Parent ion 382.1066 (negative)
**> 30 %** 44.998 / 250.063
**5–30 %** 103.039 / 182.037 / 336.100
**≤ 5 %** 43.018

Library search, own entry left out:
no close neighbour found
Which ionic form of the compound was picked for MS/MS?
[M+HCOO]-
Composition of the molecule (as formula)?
C17H20ClNO4
Precursor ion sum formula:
C18H21ClNO6-
Can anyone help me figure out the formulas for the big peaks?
336.100 C17H19ClNO4-; 250.063 C13H13ClNO2-; 182.037 C9H9ClNO-
Please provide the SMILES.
CC(C)(Oc1ccc(Cl)cc1)C(=O)NCCC(O)c1ccco1
Instrument:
Orbitrap ID-X
Which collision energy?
NCE 20%
